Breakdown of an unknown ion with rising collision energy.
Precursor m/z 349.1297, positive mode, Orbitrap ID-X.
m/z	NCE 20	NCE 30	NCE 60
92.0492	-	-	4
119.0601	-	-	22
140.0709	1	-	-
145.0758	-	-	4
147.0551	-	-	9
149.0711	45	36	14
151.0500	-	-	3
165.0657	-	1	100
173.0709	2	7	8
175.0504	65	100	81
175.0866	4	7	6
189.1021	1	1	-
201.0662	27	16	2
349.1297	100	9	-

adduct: [M+H]+
fragments: 201.0662 C11H9N2O2+, 175.0504 C9H7N2O2+, 149.0711 C8H9N2O+, 119.0601 C7H7N2+
formula: C19H16N4O3
smiles: c1(-c2cc(NC(=O)c3ccc4[nH]c(=O)n(C)c4c3)ccc2C)ncco1
